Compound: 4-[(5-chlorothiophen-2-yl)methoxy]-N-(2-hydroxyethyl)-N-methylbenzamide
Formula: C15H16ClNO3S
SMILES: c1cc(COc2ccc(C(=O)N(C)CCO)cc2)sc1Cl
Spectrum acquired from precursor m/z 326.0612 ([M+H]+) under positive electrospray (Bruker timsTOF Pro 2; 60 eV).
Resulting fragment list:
> 68.9795 2
> 78.9406 7
> 86.9999 12
> 94.9956 7
> 96.0032 4
> 121.0291 4
> 130.9725 100
Collision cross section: 179.8
